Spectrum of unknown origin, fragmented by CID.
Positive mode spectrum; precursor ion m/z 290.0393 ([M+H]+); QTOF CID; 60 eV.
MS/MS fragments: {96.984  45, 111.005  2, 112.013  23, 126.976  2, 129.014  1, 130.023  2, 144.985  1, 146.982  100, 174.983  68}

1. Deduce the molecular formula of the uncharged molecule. C12H10ClF2NO3
2. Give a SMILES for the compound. O=C(O)C1CCN(C(=O)c2cc(F)c(F)cc2Cl)C1
